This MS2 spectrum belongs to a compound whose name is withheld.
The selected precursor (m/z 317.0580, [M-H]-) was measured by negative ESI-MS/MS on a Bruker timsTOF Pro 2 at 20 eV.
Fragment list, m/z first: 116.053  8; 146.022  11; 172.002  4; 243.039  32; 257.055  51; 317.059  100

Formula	C13H13F3N2O2S
Smiles	CC1CN(C(=O)C(=O)Nc2cc(F)c(F)c(F)c2)CCS1
